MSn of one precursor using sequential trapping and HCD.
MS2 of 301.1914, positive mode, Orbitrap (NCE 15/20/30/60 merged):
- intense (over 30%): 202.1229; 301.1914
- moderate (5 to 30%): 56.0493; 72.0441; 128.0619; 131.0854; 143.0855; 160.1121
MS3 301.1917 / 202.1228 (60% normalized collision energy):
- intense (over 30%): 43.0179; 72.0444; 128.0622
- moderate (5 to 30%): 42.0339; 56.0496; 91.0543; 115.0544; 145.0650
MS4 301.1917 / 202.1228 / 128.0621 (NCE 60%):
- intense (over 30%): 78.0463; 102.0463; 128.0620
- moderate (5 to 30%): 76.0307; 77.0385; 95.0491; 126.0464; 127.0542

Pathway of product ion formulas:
C18H25N2O2+, minus C5H9NO gives C13H16NO+, minus C3H8NO gives C10H8+
By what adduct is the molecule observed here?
[M+H]+
MolecularFormula:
C18H24N2O2
Which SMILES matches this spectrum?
CC(=O)N1CCC(C(=O)NC2CCC2)(c2ccccc2)CC1
